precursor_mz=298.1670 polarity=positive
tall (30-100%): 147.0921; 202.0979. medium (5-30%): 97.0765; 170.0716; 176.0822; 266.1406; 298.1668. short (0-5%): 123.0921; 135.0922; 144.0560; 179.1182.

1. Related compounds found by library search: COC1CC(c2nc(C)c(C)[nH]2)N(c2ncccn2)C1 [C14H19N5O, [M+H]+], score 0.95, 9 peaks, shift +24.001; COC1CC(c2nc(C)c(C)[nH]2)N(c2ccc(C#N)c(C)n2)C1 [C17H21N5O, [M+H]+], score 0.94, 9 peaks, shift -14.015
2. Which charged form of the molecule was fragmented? [M+H]+
3. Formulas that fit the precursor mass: C13H28FNOS2 (+0.3 ppm), C16H19N5O (+2.6 ppm), C11H19F4N5 (+6.9 ppm), C13H23N5OS (-8.8 ppm), C10H24ClN5O3 (+9.9 ppm); 20 CHNOPSFCl formulas within 10 ppm
4. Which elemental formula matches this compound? C16H19N5O
5. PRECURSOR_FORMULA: C16H20N5O+
6. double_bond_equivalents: 10
7. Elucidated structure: COC1CC(c2nc(C)c(C)[nH]2)N(c2ccc(C#N)cn2)C1
8. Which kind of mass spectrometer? Bruker timsTOF Pro 2
9. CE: 20 eV
